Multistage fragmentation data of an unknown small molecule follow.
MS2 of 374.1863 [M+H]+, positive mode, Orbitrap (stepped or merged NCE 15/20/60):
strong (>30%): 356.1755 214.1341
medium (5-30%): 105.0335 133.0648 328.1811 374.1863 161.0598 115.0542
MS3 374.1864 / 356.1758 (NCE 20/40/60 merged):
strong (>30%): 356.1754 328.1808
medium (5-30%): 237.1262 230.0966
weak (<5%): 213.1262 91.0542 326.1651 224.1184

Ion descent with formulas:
C23H24N3O2+, minus H2O gives C23H22N3O+
Formula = C23H23N3O2
Smiles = O=C(CCC(=O)c1ccccc1)Nc1ccccc1-c1cn2c(n1)CCCC2
